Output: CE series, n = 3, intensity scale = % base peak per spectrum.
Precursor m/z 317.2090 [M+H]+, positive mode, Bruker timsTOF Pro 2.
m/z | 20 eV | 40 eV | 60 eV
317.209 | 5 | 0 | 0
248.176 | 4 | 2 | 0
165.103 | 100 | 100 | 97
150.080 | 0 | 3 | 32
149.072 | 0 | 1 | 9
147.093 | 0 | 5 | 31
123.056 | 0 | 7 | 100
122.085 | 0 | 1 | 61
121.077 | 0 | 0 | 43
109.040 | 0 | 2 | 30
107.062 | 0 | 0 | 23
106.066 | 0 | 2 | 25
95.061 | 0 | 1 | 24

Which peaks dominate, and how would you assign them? 165.103 C9H13N2O+; 147.093 C9H11N2+; 122.085 C7H10N2+; 121.077 C7H9N2+; 109.040 C5H5N2O+; 107.062 C6H7N2+; 106.066 C7H8N+; 95.061 C5H7N2+. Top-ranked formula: C16H24N6O. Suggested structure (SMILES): CC(C)(C)c1nn(C)cc1C(=O)N1CCCC(n2ccnn2)C1.
